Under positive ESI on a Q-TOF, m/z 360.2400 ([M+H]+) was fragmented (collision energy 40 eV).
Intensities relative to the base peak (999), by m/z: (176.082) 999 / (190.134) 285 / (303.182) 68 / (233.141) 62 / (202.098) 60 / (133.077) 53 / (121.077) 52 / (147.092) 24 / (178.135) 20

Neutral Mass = 359.2321
Fragments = 303.182 C16H23N4O2+; 233.141 C12H17N4O+; 202.098 C11H12N3O+; 190.134 C11H16N3+; 176.082 C9H10N3O+
Formula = C19H29N5O2
Smiles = CN1CCN(c2ccc(CNC(=O)N3CCC4(CCOC4)C3)cn2)CC1
